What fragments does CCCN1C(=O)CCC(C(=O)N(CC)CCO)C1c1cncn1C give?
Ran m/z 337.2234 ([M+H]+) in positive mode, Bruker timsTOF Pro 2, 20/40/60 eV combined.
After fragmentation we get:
m/z|Height
83.0604|0.168
88.0757|0.118
94.0651|0.047
95.0604|0.045
121.0765|0.146
133.0766|0.066
135.0918|0.068
140.1074|0.101
147.0561|0.192
161.0714|0.200
163.0872|0.177
188.0823|0.056
189.0666|0.180
206.0927|0.042
206.1293|0.049
220.1448|0.053
222.1610|0.110
248.1401|1.000
278.1496|0.046
337.2240|0.518
